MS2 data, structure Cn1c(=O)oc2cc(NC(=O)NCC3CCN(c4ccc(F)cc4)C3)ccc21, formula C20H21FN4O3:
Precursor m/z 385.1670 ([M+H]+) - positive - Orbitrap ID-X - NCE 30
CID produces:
# TALL (30-100%)
221.1087
# MEDIUM (5-30%)
176.0873 178.1030 195.1295
# SHORT (0-5%)
165.0661
